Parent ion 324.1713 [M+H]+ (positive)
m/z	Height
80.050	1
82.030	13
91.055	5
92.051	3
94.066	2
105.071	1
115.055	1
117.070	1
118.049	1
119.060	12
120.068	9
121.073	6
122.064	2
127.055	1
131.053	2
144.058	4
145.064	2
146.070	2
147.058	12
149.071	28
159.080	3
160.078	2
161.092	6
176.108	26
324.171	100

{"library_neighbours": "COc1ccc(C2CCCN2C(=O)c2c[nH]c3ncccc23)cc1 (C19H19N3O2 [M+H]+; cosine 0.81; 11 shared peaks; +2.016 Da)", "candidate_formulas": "C19H21N3O2 (+2.0 ppm), C16H25ClF3N (+3.9 ppm), C13H26ClN3O4 (+8.8 ppm), C17H20F3N3 (+9.6 ppm); 28 CHNOPSFCl formulas within 10 ppm", "formula": "C19H21N3O2", "precursor_ion": "C19H22N3O2+", "fragments": "176.108 C11H14NO+, 159.080 C11H11O+, 149.071 C8H9N2O+, 144.058 C8H6N3+, 120.068 C7H8N2+, 119.060 C7H7N2+, 91.055 C7H7+, 82.030 C4H4NO+", "smiles": "COc1ccccc1C1CCN(C(=O)c2cnc(C3CC3)nc2)C1", "instrument": "Bruker timsTOF Pro 2", "collision_energy": "20/40/60 eV combined", "ccs": "183.8"}
